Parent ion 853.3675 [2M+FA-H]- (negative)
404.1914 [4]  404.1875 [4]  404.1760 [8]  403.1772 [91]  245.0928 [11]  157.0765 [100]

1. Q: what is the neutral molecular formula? C23H24N4O3
2. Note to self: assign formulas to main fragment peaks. 403.1772 C23H23N4O3-; 245.0928 C13H13N2O3-; 157.0765 C10H9N2-
3. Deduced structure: O=C(Cc1ccc(-n2cccn2)cc1)Nc1ccc(CC(=O)N2CCOCC2)cc1
4. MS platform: Bruker timsTOF Pro 2
5. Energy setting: 60 eV
6. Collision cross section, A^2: 281.6
